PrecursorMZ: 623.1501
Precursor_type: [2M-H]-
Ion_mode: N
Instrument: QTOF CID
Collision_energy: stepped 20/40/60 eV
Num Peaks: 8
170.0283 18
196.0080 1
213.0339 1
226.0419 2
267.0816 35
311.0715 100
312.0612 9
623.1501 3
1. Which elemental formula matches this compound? C13H16N2O5S
2. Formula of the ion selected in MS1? C26H31N4O10S2-
3. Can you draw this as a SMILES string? CNS(=O)(=O)c1ccc(C(=O)N2CCC(C(=O)O)C2)cc1
4. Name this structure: 1-[4-(methylsulfamoyl)benzoyl]pyrrolidine-3-carboxylic acid
